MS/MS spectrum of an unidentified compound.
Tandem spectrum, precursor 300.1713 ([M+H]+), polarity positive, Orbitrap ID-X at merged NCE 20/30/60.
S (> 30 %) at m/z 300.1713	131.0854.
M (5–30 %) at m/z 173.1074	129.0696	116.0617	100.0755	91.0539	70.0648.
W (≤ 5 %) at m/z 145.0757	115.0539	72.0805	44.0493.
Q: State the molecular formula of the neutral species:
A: C17H21N3O2
Q: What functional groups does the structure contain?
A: tertiary amine, benzene ring, morpholine
Q: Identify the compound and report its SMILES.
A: C1Cc2ccc(Cc3noc(C4CN(C)CCO4)n3)cc2C1
